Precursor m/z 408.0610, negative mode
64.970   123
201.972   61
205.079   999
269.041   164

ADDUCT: [M-H]-
CANDIDATE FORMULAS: C18H20ClN3O2S2 (-0.7 ppm), C10H22Cl2FN7OS2 (-1.4 ppm), C21H10F3N3O3 (+2.1 ppm), C15H21ClNO8P (-2.6 ppm), C20H21Cl2NO2S (+3.1 ppm); 111 CHNOPSFCl formulas within 5 ppm
FORMULA: C18H20ClN3O2S2
CLASS: Halobenzenes
GROUPS: sulfonamide; benzene ring; thiophene; pyrazole; aryl chloride
SMILES: Cc1[nH]nc(-c2c(C)sc(C)c2S(=O)(=O)NCc2ccc(Cl)cc2)c1C
NAME: N-[(4-CHLOROPHENYL)METHYL]-4-(3,4-DIMETHYL-1H-PYRAZOL-5-YL)-2,5-DIMETHYLTHIOPHENE-3-SULFONAMIDE
INSTRUMENT: Orbitrap ID-X
COLLISION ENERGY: NCE 30
